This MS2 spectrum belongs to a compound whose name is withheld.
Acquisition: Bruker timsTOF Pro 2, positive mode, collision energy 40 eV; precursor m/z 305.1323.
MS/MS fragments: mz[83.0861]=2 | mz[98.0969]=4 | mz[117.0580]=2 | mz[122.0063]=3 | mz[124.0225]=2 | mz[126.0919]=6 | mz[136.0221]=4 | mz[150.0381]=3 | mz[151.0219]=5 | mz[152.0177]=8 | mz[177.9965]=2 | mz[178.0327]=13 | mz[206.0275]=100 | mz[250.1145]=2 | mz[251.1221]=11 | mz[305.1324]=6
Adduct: [M+H]+
Fragments: 251.1221 C13H19N2OS+; 206.0275 C10H8NO2S+; 178.0327 C9H8NOS+
Formula: C16H20N2O2S
Rdbe: 8
Smiles: O=C1CCSc2ccc(C(=O)N3CCCCCC3)cc2N1
